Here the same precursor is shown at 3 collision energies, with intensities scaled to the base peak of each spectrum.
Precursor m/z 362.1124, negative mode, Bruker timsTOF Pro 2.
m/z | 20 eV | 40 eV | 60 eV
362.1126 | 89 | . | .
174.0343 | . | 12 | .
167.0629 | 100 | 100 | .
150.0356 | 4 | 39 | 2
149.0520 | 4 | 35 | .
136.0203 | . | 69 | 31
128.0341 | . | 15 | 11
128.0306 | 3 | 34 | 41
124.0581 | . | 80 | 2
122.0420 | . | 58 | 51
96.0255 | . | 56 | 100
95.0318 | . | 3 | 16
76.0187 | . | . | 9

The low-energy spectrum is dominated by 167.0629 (C8H8FN2O-), the high-energy spectrum by 96.0255 (C5H3FN-).
1. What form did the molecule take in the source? [M-H]-
2. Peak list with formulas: 167.0629 C8H8FN2O-; 150.0356 C8H5FNO-; 149.0520 C8H6FN2-; 136.0203 C7H3FNO-; 128.0306 C6H4F2N-; 96.0255 C5H3FN-
3. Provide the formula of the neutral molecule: C18H16F3N3O2
4. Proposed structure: O=C(CCc1cncc(F)c1)NC1CC(=O)N(c2c(F)cccc2F)C1
